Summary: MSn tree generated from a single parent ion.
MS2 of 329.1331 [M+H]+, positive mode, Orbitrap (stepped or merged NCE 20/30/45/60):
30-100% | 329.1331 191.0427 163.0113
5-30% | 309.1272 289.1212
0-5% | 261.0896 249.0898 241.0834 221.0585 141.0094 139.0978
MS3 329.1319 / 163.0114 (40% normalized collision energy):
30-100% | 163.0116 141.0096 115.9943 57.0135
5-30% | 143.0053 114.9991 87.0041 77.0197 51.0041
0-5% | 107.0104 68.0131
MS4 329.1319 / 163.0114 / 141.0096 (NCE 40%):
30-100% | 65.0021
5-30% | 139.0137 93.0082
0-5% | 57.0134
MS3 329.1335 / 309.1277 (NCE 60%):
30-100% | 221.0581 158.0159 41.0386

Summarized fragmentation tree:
C13H16F3N6O+, minus C8H14N4 gives C5H2F3N2O+
C13H16F3N6O+, minus FH gives C13H15F2N6O+
Question: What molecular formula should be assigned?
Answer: C13H15F3N6O
Question: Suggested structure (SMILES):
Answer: CCn1cc(C(=O)Nc2nnc(C)n2C2CC2)c(C(F)(F)F)n1
Question: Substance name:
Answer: N-(4-cyclopropyl-5-methyl-4H-1,2,4-triazol-3-yl)-1-ethyl-3-(trifluoromethyl)-1H-pyrazole-4-carboxamide
